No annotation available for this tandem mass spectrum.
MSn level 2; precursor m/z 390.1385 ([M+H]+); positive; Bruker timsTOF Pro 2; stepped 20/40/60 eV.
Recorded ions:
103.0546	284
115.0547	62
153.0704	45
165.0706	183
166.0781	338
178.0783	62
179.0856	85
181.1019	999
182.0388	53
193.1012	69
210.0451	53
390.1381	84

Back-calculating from [M+H]+, 390.1385 - 1.0073 yields a neutral mass of 389.1312 Da.
We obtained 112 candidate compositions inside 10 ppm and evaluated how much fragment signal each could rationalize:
C21H19N5OS +0.5 ppm, 100%
C20H21ClFN3O2 +1.5 ppm, 100%
C19H21FN3O3P +2.0 ppm, 100%
Coverage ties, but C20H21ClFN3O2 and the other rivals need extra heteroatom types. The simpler C21H19N5OS is right (+0.5 ppm; RDBE 15).
Consistent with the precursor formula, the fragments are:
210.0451 C7H8N5OS+, loss of C14H12
181.1019 C14H13+, loss of C7H7N5OS
179.0856 C14H11+, loss of C7H9N5OS
103.0546 C8H7+, loss of C13H13N5OS
Observed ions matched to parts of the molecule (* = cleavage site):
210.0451 *NC(=O)Cn1nnc(-c2cccs2)n1
181.1019 *C(Cc1ccccc1)c1ccccc1
179.0856 *C(Cc1ccccc1)c1ccccc1
Best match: O=C(Cn1nnc(-c2cccs2)n1)NC(Cc1ccccc1)c1ccccc1 [C21H19N5OS]
